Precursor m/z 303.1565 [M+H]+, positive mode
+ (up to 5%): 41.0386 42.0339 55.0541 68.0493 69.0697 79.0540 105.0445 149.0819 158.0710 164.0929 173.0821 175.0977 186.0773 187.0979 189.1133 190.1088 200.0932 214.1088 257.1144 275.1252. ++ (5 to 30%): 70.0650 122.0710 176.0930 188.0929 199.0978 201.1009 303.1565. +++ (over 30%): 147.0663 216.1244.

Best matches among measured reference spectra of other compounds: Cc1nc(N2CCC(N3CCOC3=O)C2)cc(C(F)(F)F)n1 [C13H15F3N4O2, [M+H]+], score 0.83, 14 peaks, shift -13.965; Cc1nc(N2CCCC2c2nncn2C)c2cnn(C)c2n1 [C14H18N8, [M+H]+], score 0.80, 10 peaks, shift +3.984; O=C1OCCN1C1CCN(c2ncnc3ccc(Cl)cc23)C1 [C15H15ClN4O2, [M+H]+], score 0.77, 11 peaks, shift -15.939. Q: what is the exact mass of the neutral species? 302.1491. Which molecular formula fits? C14H18N6O2. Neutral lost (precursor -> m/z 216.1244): C3H5NO2. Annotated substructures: carbamate; pyrrolidine; pyrazole; pyrimidine. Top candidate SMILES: Cn1ncc2c(N3CCC(N4CCOC4=O)C3)nc(C)nc21. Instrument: Orbitrap ID-X. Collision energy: 60% (normalized).
